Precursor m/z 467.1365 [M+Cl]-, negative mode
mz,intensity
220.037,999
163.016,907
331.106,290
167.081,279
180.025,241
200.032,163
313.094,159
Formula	C20H24F4N2O4
Smiles	CC(C)(C)OC(=O)N1CCC(C(=O)NCC(=O)c2ccc(F)c(C(F)(F)F)c2)CC1
Instrument	Orbitrap ID-X
Collision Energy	NCE 60
